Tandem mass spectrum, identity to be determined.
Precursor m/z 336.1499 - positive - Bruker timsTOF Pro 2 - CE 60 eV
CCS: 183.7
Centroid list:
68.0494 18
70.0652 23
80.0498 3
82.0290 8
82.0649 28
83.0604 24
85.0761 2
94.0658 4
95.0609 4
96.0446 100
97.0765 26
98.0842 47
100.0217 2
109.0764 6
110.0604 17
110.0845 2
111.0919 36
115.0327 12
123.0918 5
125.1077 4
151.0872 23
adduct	[M+H]+
fragments	151.0872 C8H11N2O+, 111.0919 C6H11N2+, 98.0842 C5H10N2+, 97.0765 C5H9N2+, 96.0446 C5H6NO+, 83.0604 C4H7N2+, 82.0649 C5H8N+, 70.0652 C4H8N+
formula	C15H21N5O2S
name	2-{4-[(3-methyl-1,2-oxazol-5-yl)methyl]piperazin-1-yl}-N-(4-methyl-1,3-thiazol-2-yl)acetamide
smiles	Cc1cc(CN2CCN(CC(=O)Nc3nc(C)cs3)CC2)on1
